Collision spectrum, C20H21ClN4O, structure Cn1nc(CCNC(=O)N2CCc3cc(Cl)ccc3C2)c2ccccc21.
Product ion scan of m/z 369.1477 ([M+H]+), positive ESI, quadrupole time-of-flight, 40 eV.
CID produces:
n m/z Intensität
1 119.0608 0.02
2 144.0687 0.02
3 151.0313 0.04
4 159.0920 1.00
5 168.0580 0.15
6 176.0264 0.05
7 194.0370 0.05
8 202.0978 0.27
Collision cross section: 192.8
